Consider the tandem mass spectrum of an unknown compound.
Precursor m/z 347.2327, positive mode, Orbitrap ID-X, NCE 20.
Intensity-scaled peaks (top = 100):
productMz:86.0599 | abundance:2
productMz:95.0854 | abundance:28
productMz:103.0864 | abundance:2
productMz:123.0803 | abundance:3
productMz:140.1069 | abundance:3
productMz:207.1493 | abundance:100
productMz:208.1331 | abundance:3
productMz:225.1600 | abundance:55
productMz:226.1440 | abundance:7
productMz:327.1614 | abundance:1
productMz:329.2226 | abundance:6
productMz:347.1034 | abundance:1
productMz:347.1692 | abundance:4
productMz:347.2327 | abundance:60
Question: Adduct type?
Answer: [M+H]+
Question: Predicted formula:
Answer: C20H30N2O3
Question: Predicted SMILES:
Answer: C1CC=CCCC1C(=O)NC1COCC1NC(=O)C1CCC=CCC1
